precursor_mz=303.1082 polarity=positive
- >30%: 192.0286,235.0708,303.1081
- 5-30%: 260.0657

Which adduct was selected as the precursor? [M+H]+
Which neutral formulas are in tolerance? C15H15FN4S (+2.6 ppm), C11H24Cl2N2OS (+7.6 ppm), C13H19ClN2O4 (-8.0 ppm); 48 CHNOPSFCl formulas within 10 ppm
Best-fit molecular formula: C15H15FN4S
Formula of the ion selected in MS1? C15H16FN4S+
Which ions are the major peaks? 235.0708 C12H12FN2S+; 192.0286 C10H7FNS+
Suggested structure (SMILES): Fc1ccc(-c2nc(CNCCn3cccn3)cs2)cc1
Which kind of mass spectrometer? Bruker timsTOF Pro 2
Which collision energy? 20 eV
CCS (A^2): 171.0
